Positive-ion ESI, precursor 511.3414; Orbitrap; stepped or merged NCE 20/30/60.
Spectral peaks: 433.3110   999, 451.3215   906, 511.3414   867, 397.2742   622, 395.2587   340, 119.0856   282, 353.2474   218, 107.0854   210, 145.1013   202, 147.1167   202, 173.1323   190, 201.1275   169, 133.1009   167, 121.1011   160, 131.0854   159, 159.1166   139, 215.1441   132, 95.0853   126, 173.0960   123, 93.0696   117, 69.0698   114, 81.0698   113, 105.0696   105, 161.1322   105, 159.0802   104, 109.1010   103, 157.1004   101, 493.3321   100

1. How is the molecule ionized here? [M+Na]+
2. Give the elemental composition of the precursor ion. C30H48NaO5+
3. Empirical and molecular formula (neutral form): C30H48O5
4. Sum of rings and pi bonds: 7
5. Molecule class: Triterpenoids
6. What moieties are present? ketone; alcohol; steroid-type tetracycle
7. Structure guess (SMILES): CC12CC3OC(C(O)C(C)(C)O)CC(C)C3=C1CC(O)C1C3(C)CCC(=O)C(C)(C)C3CCC12C
8. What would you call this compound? alisol F
